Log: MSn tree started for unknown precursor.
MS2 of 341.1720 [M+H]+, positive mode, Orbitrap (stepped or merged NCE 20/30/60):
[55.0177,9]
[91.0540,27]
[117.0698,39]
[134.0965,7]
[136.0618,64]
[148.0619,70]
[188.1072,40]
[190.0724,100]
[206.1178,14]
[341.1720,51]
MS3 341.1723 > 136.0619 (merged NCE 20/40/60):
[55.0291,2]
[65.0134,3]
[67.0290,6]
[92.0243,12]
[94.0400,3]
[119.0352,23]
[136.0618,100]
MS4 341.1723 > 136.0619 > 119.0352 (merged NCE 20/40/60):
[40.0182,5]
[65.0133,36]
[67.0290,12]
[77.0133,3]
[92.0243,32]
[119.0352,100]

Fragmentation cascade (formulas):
C17H21N6O2+ -(C12H15NO2)-> C5H6N5+ -(H3N)-> C5H3N4+
FORMULA	C17H20N6O2
SMILES	O=C(CCNc1ncnc2nc[nH]c12)NC(CO)Cc1ccccc1
